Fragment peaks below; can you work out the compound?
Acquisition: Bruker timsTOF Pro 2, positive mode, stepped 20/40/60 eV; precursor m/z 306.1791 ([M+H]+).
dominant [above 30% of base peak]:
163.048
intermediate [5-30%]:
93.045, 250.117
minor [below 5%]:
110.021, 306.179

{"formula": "C14H22F3N3O", "groups": "secondary amine, pyrazole, trifluoromethyl", "smiles": "CC1(C)CC(NCc2cnn(CC(F)(F)F)c2)C(C)(C)O1"}
